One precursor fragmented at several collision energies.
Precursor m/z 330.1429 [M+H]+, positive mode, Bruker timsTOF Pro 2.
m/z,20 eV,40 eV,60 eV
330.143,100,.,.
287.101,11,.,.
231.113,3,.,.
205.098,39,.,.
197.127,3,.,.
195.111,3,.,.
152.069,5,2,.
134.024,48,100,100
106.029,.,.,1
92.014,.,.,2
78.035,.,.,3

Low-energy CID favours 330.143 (C15H19F3N3O2+), whereas high-energy CID favours 134.024 (C7H4NO2+).
FRAGMENTS	287.101 C13H14F3N2O2+; 205.098 C11H13N2O2+; 134.024 C7H4NO2+
FORMULA	C15H18F3N3O2
SMILES	Cc1oc(C#N)cc1C(=O)N1CCN(CC(F)(F)F)CC(C)C1
